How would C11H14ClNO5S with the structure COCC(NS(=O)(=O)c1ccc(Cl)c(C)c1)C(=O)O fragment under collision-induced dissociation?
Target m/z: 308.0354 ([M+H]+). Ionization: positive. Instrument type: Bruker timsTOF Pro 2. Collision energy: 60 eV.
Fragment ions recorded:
100.003: 100; 108.055: 78; 110.035: 68; 131.051: 41
